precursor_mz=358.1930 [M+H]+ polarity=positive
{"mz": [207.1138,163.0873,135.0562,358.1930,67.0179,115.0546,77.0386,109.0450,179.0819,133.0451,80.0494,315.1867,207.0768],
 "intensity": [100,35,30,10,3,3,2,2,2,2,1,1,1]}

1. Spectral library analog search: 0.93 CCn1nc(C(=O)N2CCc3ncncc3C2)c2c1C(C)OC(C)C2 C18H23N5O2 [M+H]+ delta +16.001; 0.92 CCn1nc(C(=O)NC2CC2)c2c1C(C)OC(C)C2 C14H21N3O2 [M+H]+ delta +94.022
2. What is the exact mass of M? 357.1853
3. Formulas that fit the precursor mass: C20H24FN3O2 (+1.3 ppm), C19H29ClFNO2 (-3.8 ppm), C12H23N9O4 (-4.4 ppm), C12H29ClFN7S (-5.7 ppm); 46 CHNOPSFCl formulas within 10 ppm
4. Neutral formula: C20H24FN3O2
5. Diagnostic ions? 77.0386 = phenyl
6. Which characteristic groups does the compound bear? amide; benzene ring; pyrazole; aryl fluoride
7. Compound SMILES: CCn1nc(C(=O)NC2(c3ccccc3F)CC2)c2c1C(C)OC(C)C2
8. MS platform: Bruker timsTOF Pro 2
9. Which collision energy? stepped 20/40/60 eV
10. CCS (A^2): 188.3
